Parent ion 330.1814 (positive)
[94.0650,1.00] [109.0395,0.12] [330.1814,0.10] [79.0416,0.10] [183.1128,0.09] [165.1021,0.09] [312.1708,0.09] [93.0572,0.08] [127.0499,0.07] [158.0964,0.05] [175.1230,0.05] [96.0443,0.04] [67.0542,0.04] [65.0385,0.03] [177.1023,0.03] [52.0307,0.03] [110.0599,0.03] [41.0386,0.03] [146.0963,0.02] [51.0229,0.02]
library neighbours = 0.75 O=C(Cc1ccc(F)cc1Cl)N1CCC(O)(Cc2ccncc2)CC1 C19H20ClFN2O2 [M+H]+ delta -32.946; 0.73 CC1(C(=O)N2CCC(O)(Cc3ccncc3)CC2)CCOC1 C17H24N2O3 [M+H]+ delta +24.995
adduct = [M+H]+
formula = C18H23N3O3
groups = amide, alcohol, pyridine, piperidine
smiles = Cc1noc(C)c1CC(=O)N1CCC(O)(Cc2ccncc2)CC1
instrument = Orbitrap ID-X, MSn scans merged into one pseudo-MS2
collision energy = NCE 20/30/40/60 merged
